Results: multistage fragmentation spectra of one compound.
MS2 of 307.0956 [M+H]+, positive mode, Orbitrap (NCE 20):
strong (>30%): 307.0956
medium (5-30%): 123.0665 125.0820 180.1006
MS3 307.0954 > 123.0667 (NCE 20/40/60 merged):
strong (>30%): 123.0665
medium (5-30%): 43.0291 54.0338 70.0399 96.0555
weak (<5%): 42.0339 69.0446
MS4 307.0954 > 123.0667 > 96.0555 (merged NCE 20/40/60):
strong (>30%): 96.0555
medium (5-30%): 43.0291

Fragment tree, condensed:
C14H16ClN4O2+ -(C9H9ClO2)-> C5H7N4+ -(CHN)-> C4H6N3+
1. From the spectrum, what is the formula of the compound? C14H15ClN4O2
2. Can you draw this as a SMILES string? CC(Oc1cccc(Cl)c1)C(=O)N1CCn2cnnc2C1
3. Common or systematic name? 2-(3-CHLOROPHENOXY)-1-{5H,6H,7H,8H-[1,2,4]TRIAZOLO[4,3-A]PYRAZIN-7-YL}PROPAN-1-ONE
